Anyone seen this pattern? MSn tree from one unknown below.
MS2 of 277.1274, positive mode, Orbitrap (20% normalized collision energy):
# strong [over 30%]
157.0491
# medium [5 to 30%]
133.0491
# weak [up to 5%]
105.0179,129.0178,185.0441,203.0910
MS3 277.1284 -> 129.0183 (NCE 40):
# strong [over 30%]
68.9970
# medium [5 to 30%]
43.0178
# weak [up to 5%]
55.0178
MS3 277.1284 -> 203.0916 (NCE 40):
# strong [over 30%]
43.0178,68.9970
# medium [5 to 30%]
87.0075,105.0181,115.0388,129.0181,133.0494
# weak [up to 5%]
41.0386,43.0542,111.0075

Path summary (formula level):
C12H21O7+ -(C7H16O3)-> C5H5O4+
C12H21O7+ -(C3H6O2)-> C9H15O5+
1. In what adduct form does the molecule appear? [M+H]+
2. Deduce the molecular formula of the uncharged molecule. C12H20O7
3. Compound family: Carboxylic acids and derivatives / Tricarboxylic acids and derivatives
4. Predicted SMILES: CCOC(=O)CC(O)(CC(=O)OCC)C(=O)OCC
5. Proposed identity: Triethyl
